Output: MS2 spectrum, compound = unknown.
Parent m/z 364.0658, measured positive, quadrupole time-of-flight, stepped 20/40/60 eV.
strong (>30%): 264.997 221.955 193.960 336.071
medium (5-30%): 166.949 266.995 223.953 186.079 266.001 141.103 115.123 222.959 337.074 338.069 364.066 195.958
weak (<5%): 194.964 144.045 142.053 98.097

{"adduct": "[M+H]+", "formula": "C16H18BrN3O2", "smiles": "CCCC1C(=O)NCCN1C(=O)c1[nH]c2ccccc2c1Br"}
